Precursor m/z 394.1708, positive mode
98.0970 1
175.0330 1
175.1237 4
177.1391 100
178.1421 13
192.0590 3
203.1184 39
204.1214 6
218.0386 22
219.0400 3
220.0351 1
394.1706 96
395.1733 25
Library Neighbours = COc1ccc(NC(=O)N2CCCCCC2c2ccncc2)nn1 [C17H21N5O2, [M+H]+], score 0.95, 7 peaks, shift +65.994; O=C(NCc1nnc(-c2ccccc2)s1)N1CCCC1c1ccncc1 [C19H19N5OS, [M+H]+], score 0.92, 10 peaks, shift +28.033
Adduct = [M+H]+
Candidate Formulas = C21H23N5OS (+3.0 ppm), C15H31ClF2NO4P (-3.1 ppm), C16H32N3O2PS2 (-9.7 ppm); 102 CHNOPSFCl formulas within 10 ppm
Formula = C21H23N5OS
Precursor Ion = C21H24N5OS+
Fragments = 218.0386 C10H8N3OS+, 203.1184 C12H15N2O+, 177.1391 C11H17N2+
Smiles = O=C(NCc1nnc(-c2ccccc2)s1)N1CCCCCC1c1ccncc1
Instrument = Bruker timsTOF Pro 2
Collision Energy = 20 eV
Ccs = 192.9
